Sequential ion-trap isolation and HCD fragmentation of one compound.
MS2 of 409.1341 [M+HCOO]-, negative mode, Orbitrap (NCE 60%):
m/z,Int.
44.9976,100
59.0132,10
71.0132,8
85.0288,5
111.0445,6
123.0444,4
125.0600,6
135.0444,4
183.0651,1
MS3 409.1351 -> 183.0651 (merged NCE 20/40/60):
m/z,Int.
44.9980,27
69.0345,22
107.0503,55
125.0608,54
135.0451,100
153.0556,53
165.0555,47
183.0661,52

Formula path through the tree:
C16H25O12- -(C7H14O8)-> C9H11O4-
- Empirical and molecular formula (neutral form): C15H24O10
- Which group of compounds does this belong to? Organooxygen compounds
- Identified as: Dihydrocatalpol
- Structure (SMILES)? OCC1OC(OC2OCCC3C(O)C4OC4(CO)C23)C(O)C(O)C1O
